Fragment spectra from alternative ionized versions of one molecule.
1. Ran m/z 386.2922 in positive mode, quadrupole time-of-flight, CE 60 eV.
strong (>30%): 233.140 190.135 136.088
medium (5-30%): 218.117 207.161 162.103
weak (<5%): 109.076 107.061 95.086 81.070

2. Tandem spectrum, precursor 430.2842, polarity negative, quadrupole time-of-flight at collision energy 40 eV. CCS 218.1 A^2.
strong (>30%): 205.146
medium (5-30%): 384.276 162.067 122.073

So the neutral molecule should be 385.2849 from 386.2922 as [M+H]+, 385.2860 from 430.2842 as [M+HCOO]-.
Q: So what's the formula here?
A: C22H35N5O
Q: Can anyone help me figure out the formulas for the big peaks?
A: from the [M+H]+ precursor, 233.140 C12H17N4O+; 207.161 C11H19N4+; 190.135 C11H16N3+; 162.103 C9H12N3+; 136.088 C7H10N3+
Q: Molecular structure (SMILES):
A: N(C(=O)NC1CCCCC12CCCC2)C1CCN(c2cc(CC)ncn2)CC1
Q: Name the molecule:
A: 1-[1-(6-ethylpyrimidin-4-yl)piperidin-4-yl]-3-{spiro[4.5]decan-6-yl}urea
